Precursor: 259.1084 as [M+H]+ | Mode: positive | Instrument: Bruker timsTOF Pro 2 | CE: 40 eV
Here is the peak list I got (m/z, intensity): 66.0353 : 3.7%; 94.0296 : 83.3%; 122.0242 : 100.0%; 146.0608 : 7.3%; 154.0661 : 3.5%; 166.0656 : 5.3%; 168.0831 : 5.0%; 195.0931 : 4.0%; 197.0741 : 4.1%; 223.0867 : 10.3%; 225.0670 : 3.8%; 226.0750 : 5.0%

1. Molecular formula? C14H14N2O3
2. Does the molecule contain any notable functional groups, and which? amide; alcohol; benzene ring; pyridine
3. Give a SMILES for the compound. Cc1ccc(CO)cc1NC(=O)c1cc[nH]c(=O)c1
